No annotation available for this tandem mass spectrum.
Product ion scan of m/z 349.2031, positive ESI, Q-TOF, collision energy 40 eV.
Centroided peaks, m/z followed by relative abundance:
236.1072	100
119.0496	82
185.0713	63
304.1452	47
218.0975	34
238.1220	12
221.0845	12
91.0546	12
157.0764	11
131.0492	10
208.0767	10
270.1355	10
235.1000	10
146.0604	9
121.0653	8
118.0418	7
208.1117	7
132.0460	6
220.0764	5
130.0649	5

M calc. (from [M+H]+): 349.2031 - 1.0073 = 348.1958 Da
Candidate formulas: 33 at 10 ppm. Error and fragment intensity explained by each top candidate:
C18H25FN4O2 -0.9 ppm, 71%
C13H26ClFN8 +1.5 ppm, 80%
C21H24N4O +2.3 ppm, 98%
C14H21FN10 +6.8 ppm, 73%
Consensus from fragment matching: C21H24N4O (+2.3 ppm error, RDBE 12).
With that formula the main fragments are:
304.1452 C19H18N3O+, loss of dimethylamine or ethylamine (C2H7N)
238.1220 C16H16NO+, loss of C5H9N3
236.1072 C16H14NO+, loss of C5H11N3
218.0975 C16H12N+, loss of C5H13N3O
185.0713 C11H9N2O+, loss of C10H16N2
157.0764 C10H9N2+, loss of C11H16N2O
131.0492 C9H7O+, loss of C12H18N4
119.0496 C8H7O+, loss of C13H18N4
91.0546 C7H7+, loss of C14H18N4O; benzyl/tropylium
For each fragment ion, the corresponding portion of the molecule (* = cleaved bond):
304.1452 *CCc1ccc(NC(=O)c2cccc(Cn3ccnc3)c2)cc1
238.1220 *CCc1ccc(NC(=O)c2cccc(C*)c2)cc1
236.1072 *CCc1ccc(NC(=O)c2cccc(C*)c2)cc1
185.0713 *C(=O)c1cccc(Cn2ccnc2)c1
Result: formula C21H24N4O, SMILES c1cc(NC(=O)c2cccc(Cn3ccnc3)c2)ccc1CCN(C)C
